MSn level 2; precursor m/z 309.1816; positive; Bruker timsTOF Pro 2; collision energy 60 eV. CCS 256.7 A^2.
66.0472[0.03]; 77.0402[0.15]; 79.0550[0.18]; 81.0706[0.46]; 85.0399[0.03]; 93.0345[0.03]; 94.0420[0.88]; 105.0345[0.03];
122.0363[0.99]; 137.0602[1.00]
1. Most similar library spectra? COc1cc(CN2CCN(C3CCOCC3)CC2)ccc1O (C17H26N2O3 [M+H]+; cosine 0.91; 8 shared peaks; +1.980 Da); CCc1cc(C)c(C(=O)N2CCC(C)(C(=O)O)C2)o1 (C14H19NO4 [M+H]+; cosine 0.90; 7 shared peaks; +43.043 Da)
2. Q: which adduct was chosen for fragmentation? [M+H]+
3. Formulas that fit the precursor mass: C16H30ClFS (+0.8 ppm), C16H24N2O4 (+2.3 ppm), C14H26F2N2OS (+3.0 ppm), C14H29O5P (-3.0 ppm), C15H27F2O2P (+8.6 ppm); 22 CHNOPSFCl formulas within 10 ppm
4. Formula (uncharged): C16H24N2O4
5. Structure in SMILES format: COCC1(CNC(=O)NCc2ccc(O)c(OC)c2)CCC1
